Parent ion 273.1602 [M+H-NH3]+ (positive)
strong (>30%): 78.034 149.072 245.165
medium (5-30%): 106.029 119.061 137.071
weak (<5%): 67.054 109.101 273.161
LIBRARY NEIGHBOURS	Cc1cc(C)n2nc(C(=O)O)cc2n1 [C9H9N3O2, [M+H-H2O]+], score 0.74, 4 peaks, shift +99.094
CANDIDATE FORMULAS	C16H23N3O2 (+1.5 ppm), C11H24ClN7 (+4.5 ppm), C15H28ClNO2 (-4.8 ppm), C9H20FN9O (+6.9 ppm); 9 CHNOPSFCl formulas within 10 ppm
FORMULA	C16H23N3O2
FRAGMENTS	245.165 C15H21N2O+; 149.072 C8H9N2O+; 78.034 C5H4N+
SMILES	NC(=O)CN(CCC1CCCCC1)C(=O)c1ccccn1
INSTRUMENT	Bruker timsTOF Pro 2
COLLISION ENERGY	stepped 20/40/60 eV
CCS	165.6
